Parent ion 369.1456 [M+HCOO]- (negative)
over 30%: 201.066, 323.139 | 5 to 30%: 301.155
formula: C19H20N2O3
precursor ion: C20H21N2O5-
smiles: COc1ccc(CC(C)(O)CNC(=O)c2cccc(C#N)c2)cc1
instrument: Orbitrap ID-X
collision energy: 20% (normalized)
